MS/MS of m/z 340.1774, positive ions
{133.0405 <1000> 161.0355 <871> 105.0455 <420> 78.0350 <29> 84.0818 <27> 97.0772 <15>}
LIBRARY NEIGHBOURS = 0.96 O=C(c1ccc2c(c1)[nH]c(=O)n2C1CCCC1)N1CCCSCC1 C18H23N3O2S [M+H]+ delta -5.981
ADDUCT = [M+H]+
CANDIDATE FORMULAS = C18H21N5O2 (+1.8 ppm), C18H29NOS2 (+3.1 ppm), C13H22ClN9 (+4.3 ppm); 33 CHNOPSFCl formulas within 10 ppm
FORMULA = C18H21N5O2
FRAGMENTS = 161.0355 C8H5N2O2+; 133.0405 C7H5N2O+; 105.0455 C6H5N2+
SMILES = CCc1nccn1C1CCCN(C(=O)c2ccc3[nH]c(=O)[nH]c3c2)C1
INSTRUMENT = Bruker timsTOF Pro 2
COLLISION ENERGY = 60 eV
CCS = 188.9
